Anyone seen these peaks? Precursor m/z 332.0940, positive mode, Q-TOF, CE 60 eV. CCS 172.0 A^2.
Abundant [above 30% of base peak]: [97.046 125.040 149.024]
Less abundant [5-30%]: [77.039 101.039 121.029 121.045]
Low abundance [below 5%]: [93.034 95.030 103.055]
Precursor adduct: [M+H]+. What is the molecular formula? C17H14FNO5. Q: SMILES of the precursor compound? O=C(O)CC(NC(=O)c1cccc2c1OCO2)c1ccc(F)cc1.
